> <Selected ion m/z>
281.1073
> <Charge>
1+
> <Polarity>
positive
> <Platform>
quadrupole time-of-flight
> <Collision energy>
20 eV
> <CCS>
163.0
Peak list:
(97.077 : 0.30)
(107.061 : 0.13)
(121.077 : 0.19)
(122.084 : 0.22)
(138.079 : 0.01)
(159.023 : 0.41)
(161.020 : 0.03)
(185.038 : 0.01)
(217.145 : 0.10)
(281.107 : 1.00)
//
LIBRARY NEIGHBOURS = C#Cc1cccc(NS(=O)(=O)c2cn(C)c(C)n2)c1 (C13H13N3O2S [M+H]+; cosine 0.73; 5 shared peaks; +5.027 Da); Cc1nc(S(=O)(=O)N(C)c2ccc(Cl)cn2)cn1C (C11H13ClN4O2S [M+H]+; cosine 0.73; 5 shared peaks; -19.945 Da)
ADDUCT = [M+H]+
CANDIDATE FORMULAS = C10H10F2N8 (+1.3 ppm), C6H15F3N4O5 (+2.0 ppm), C12H16N4O2S (+2.2 ppm), C9H14F6N2O (-3.6 ppm); 28 CHNOPSFCl formulas within 10 ppm
FORMULA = C12H16N4O2S
RDBE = 7
SMILES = CCN(c1cccnc1)S(=O)(=O)c1cn(C)c(C)n1
NAME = N-ethyl-1,2-dimethyl-N-(pyridin-3-yl)-1H-imidazole-4-sulfonamide
